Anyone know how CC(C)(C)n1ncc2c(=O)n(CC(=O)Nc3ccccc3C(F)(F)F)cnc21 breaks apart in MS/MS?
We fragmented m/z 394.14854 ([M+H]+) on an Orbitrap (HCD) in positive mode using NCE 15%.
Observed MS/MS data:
+++, 30-100% | 233.10342 / 338.08582
++, 5-30% | 177.04085 / 394.14868
